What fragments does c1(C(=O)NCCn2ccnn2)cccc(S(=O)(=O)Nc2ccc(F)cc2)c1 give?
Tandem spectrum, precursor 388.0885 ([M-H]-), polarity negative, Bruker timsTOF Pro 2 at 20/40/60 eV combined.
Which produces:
strong (>30%): 388.0885 [C17H15FN5O3S-]
medium (5-30%): 319.0564 [C15H12FN2O3S-] 276.0501 263.0427 249.0271 172.9953 146.0615 [C9H8NO-] 110.0417 [C6H5FN-] 109.0340
weak (<5%): 360.0824 255.0936 210.0234 [C9H8NO3S-] 145.0530
Ion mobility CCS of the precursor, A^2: 184.7
